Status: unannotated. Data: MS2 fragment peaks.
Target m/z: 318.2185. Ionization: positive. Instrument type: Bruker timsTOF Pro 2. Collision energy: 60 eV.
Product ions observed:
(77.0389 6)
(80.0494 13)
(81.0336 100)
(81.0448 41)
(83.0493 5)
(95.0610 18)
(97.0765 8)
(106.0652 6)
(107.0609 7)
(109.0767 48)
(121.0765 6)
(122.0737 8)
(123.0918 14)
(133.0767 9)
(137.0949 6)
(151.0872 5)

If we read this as [M+H]+, the neutral should be 318.2185 - 1.0073 = 317.2112 Da.
10 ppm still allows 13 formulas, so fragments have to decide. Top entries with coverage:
C15H28FN3O3 -0.8 ppm, 87%
C18H27N3O2 +2.8 ppm, 100%
C11H24FN9O +7.7 ppm, 97%
C15H31N3O2S -7.8 ppm, 87%
Result: C18H27N3O2 (+2.8 ppm, RDBE 7). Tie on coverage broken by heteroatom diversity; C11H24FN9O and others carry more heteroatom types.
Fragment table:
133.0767 C8H9N2+, loss of C10H19NO2
123.0918 C7H11N2+, loss of C11H17NO2
109.0767 C6H9N2+, loss of C12H19NO2
95.0610 C5H7N2+, loss of C13H21NO2
81.0448 C4H5N2+, loss of C14H23NO2
81.0336 C5H5O+, loss of C13H23N3O
80.0494 C5H6N+, loss of C13H22N2O2
Possible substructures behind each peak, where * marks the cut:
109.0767 *C(*)c1cnn(CC)c1
95.0610 *c1cnn(CC)c1
81.0448 *Cn1cc(*)cn1
81.0336 *Cc1ccco1
On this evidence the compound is (2R,3S)-2-(1-ethyl-1H-pyrazol-4-yl)-N-[4-(furan-2-yl)butan-2-yl]oxan-3-amine (C18H27N3O2), SMILES CCn1cc(C2OCCCC2NC(C)CCc2ccco2)cn1.
This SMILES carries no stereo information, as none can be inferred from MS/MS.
